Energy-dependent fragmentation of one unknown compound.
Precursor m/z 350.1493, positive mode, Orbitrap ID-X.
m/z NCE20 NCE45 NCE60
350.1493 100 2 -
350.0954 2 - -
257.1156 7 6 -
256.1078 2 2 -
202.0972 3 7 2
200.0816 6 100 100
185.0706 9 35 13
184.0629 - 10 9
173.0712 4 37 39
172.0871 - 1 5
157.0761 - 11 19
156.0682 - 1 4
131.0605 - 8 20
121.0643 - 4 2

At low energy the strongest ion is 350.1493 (C20H20N3O3+), but at high energy 200.0816 (C11H10N3O+) outgrows it.
ADDUCT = [M+H]+
FRAGMENTS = 200.0816 C11H10N3O+, 185.0706 C11H9N2O+, 173.0712 C10H9N2O+, 157.0761 C10H9N2+, 131.0605 C8H7N2+
FORMULA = C20H19N3O3
SMILES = CC(Oc1ccccc1)C(=O)N1CCc2nc3ccccn3c(=O)c2C1
